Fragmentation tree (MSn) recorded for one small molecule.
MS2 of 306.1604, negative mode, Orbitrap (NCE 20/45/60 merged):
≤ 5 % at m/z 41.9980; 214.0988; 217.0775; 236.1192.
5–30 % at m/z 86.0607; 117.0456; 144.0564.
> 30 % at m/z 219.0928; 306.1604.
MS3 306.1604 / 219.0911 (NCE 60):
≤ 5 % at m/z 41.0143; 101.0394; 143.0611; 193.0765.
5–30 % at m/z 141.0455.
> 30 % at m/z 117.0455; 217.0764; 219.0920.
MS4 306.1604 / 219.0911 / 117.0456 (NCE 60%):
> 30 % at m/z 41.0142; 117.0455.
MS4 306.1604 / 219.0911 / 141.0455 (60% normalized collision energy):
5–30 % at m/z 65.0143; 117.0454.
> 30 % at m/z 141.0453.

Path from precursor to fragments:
C19H20N3O-, minus C4H9NO gives C15H11N2-, minus C8H6 gives C7H5N2-
C19H20N3O-, minus C4H9NO gives C15H11N2-, minus C6H6 gives C9H5N2-
{"adduct": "[M-H]-", "formula": "C19H21N3O", "smiles": "CC(C)C(=O)NC(Cc1ccccc1)c1nc2ccccc2[nH]1"}
